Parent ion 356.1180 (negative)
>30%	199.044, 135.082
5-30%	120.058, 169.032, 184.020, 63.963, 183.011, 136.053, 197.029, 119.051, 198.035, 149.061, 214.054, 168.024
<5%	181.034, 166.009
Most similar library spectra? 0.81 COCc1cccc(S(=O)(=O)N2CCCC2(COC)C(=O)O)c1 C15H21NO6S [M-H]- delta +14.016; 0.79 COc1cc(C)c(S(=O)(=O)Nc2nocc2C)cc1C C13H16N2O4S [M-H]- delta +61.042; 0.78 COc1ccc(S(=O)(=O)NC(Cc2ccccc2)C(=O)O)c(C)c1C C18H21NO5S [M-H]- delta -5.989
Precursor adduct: [M-H]-
Neutral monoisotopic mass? 357.1246
Which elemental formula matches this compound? C16H23NO6S
Major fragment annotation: 199.044 C9H11O3S-; 197.029 C9H9O3S-; 183.011 C8H7O3S-; 169.032 C8H9O2S-; 135.082 C9H11O-; 120.058 C8H8O-; 119.051 C8H7O-; 63.963 O2S-
Functional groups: carboxylic acid, methoxy, sulfonamide, benzene ring, pyrrolidine
Can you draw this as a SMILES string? COCC1(C(=O)O)CCCN1S(=O)(=O)c1ccc(OC)c(C)c1C
Instrument: Bruker timsTOF Pro 2
Energy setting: 40 eV
CCS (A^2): 178.3
